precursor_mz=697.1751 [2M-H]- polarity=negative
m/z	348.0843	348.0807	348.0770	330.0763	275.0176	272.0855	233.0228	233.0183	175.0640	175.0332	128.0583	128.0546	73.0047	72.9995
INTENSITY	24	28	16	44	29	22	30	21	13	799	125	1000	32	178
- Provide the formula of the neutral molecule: C16H19N3O2S2
- MS2 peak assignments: 128.0546 C6H10NS-, 72.9995 C2H3NS-
- What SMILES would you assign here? C(=O)(Nc1cc(-c2ccccc2)ns1)N1CCS(=O)C(C)(C)C1
- Instrument: Bruker timsTOF Pro 2
- CE: 60 eV
- CCS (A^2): 261.4
